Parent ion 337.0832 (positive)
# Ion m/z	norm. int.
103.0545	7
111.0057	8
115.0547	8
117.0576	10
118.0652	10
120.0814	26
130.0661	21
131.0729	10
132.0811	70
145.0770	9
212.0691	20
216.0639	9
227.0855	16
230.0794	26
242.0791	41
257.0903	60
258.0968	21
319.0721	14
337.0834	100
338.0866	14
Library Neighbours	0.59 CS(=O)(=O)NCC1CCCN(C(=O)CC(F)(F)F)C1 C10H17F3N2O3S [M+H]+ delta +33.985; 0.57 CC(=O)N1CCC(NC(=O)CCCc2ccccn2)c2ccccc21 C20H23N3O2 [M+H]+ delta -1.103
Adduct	[M+H]+
Candidate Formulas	C13H15F3N2O3S (+1.1 ppm), C17H17ClO5 (-1.6 ppm), C11H14F6N2OS (+8.4 ppm); 105 CHNOPSFCl formulas within 10 ppm
Formula	C13H15F3N2O3S
Groups	amide; sulfonamide; benzene ring; trifluoromethyl
Smiles	CS(=O)(=O)N1CCc2c(cccc2NC(=O)CC(F)(F)F)C1
Instrument	Bruker timsTOF Pro 2
Collision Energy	stepped 20/40/60 eV
Ccs	162.3
